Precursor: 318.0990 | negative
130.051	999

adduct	[M-H]-
candidate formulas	C16H17NO6 (+2.2 ppm), C11H23F2NO3S2 (-7.7 ppm), C13H21NO6S (-8.4 ppm), C9H22NO9P (+9.6 ppm); 52 CHNOPSFCl formulas within 10 ppm
formula	C16H17NO6
smiles	c1(CC(=O)N2CCOC(C(=O)O)C2)coc2cc(OC)ccc12
instrument	Bruker timsTOF Pro 2
collision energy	40 eV
ccs	177.5
